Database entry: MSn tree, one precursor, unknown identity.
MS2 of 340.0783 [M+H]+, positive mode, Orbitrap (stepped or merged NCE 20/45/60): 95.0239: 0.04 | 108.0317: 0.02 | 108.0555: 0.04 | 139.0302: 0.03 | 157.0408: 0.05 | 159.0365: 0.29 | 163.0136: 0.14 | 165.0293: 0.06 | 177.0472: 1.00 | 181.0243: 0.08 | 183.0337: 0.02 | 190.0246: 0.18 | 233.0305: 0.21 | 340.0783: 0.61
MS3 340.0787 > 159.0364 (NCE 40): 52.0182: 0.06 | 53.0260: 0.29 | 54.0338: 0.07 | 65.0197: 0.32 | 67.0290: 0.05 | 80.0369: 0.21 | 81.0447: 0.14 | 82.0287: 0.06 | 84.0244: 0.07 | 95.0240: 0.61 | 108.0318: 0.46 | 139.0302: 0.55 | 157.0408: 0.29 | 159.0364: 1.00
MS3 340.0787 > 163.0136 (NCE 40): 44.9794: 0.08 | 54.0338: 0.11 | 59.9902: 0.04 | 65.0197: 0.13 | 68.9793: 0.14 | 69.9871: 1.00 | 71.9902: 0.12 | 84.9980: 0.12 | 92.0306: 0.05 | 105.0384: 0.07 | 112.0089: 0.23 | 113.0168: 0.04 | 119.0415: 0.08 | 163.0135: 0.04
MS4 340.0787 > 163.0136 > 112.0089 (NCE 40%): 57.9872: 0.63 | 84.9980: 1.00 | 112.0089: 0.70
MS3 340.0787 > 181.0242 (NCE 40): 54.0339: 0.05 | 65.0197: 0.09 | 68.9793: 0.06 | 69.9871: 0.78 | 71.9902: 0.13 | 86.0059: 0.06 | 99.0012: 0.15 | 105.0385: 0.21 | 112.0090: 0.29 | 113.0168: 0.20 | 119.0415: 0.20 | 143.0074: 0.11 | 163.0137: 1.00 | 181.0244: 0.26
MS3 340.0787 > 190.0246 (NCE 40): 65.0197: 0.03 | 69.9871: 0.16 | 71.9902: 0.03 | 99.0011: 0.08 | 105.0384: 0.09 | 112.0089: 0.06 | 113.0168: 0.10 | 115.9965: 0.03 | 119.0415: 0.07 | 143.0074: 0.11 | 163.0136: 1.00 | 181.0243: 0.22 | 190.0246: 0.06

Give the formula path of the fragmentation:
C12H12F2N7OS+ -(C6H7N5S)-> C6H5F2N2O+
- What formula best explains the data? C12H11F2N7OS
- Deduced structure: Cn1cc(-c2nsc(NC(=O)c3ccn(CC(F)F)n3)n2)cn1
